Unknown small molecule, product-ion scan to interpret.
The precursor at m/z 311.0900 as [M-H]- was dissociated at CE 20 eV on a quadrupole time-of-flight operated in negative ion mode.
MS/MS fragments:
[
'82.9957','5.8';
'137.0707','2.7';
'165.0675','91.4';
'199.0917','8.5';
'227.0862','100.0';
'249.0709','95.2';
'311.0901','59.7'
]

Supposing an [M-H]- ion, M works out to 311.0900 + 1.0073 = 312.0973 Da.
Taking C14H20N2O2S2 from the 56 candidates at 10 ppm (+2.1 ppm error, RDBE 6).
Peak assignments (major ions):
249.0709 C12H13N2O2S-, loss of C2H6S
227.0862 C10H15N2O2S-, loss of C4H4S
199.0917 C9H15N2OS-, loss of C5H4OS
165.0675 C8H9N2O2-, loss of C6H10S2
82.9957 C4H3S-, loss of C10H16N2O2S
Q: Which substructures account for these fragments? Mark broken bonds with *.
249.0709 *C1CCCC1NC(=O)CNC(=O)c1cccs1
227.0862 *C(=O)NCC(=O)NC1CCCC1SCC
199.0917 *NCC(=O)NC1CCCC1SCC
165.0675 *C(=O)NCC(=O)NC1CCCC1*
Formula C14H20N2O2S2 - structure c1(C(=O)NCC(=O)NC2CCCC2SCC)cccs1.
